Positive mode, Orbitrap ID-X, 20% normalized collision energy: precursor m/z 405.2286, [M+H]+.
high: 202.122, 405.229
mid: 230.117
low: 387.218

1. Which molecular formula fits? C24H28N4O2
2. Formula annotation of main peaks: 387.218 C24H27N4O+; 230.117 C14H16NO2+; 202.122 C13H16NO+
3. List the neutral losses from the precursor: H2O (water) to 387.218
4. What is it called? N-[3-(1H-benzimidazol-2-yl)propyl]-4-methyl-2-(1-oxo-1,3-dihydro-2H-isoindol-2-yl)pentanamide
5. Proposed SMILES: CC(C)CC(C(=O)NCCCc1nc2ccccc2[nH]1)N1Cc2ccccc2C1=O
